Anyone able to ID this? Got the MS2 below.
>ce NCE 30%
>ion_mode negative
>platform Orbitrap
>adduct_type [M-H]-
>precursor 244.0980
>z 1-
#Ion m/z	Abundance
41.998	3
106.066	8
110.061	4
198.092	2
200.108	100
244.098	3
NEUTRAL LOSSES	CO2 (carbon dioxide) to 200.108
FORMULA	C14H15NO3
SMILES	Cc1ccc(NC(=O)C2CC=CC2)cc1C(=O)O
